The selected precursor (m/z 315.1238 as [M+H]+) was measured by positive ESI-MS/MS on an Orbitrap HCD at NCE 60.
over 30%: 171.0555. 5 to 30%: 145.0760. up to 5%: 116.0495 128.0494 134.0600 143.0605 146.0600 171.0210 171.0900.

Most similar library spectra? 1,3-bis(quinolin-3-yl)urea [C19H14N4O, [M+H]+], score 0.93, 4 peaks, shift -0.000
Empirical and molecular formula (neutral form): C19H14N4O
Peak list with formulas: 171.0555 C10H7N2O+, 145.0760 C9H9N2+
To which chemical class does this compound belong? Quinolines and derivatives
Groups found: urea; benzene ring; pyridine
Candidate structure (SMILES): c12cccnc1ccc(NC(=O)Nc1ccc3ncccc3c1)c2
Compound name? 1,3-Di-6-quinolylurea
